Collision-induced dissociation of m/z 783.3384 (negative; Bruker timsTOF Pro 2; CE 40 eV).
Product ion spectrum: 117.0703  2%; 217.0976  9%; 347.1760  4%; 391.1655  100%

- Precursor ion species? [2M-H]-
- Which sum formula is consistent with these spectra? C23H24N2O4
- Peak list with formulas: 391.1655 C23H23N2O4-, 347.1760 C22H23N2O2-, 217.0976 C12H13N2O2-
- Substructure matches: carboxylic acid, amide, benzene ring, pyrrolidine
- What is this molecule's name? (3S,4R)-4-phenyl-1-(1-propanoyl-2,3-dihydro-1H-indole-5-carbonyl)pyrrolidine-3-carboxylic acid
- Candidate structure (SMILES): CCC(=O)N1CCc2cc(C(=O)N3CC(C(=O)O)C(c4ccccc4)C3)ccc21
